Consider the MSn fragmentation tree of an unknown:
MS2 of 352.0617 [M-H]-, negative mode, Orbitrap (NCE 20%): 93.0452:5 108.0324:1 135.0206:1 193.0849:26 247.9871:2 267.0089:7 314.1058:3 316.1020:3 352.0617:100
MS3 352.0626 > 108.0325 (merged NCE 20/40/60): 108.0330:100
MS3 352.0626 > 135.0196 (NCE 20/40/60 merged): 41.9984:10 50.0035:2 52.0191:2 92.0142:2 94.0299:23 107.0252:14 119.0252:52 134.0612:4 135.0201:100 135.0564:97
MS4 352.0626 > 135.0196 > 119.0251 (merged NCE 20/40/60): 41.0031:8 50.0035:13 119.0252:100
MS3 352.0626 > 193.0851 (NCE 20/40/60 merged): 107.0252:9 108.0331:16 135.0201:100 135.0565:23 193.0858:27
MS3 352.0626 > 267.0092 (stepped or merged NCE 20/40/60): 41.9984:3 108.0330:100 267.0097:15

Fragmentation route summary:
C16H16Cl2N3O2- -(C10H13Cl2N)-> C6H3N2O2- -(O)-> C6H3N2O-
C16H16Cl2N3O2- -(C7H5Cl2)-> C9H11N3O2-
C16H16Cl2N3O2- -(C4H7NO)-> C12H9Cl2N2O-
formula	C16H17Cl2N3O2
smiles	CC(N)CC(=O)Nc1ccc(=O)n(Cc2ccc(Cl)c(Cl)c2)c1
